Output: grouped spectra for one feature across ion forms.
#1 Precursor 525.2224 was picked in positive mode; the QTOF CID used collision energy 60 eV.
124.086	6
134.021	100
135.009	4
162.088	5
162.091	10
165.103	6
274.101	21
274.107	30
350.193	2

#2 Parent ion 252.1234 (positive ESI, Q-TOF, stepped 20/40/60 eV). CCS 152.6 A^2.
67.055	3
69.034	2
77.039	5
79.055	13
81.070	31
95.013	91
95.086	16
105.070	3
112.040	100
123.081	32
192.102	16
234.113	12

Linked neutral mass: 251.1166 from 525.2224 as [2M+Na]+, 251.1161 from 252.1234 as [M+H]+
{"formula": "C13H17NO4", "fragments": "from the [M+H]+ precursor, 192.102 C11H14NO2+, 123.081 C8H11O+, 112.040 C5H6NO2+, 95.013 C5H3O2+, 81.070 C6H9+", "smiles": "O=C(O)CC1(NC(=O)c2ccco2)CCCCC1", "name": "2-[1-(furan-2-amido)cyclohexyl]acetic acid"}
